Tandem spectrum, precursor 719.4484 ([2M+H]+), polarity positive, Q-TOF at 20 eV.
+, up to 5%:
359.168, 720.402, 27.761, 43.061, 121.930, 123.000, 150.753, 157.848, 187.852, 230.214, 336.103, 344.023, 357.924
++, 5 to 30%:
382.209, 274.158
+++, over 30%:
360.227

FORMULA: C20H29N3O3
PRECURSOR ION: C40H59N6O6+
FRAGMENTS: 360.227 C20H30N3O3+
SMILES: NC(=O)c1cccc(CCNC(=O)N2CCC(OC3CCCC3)CC2)c1
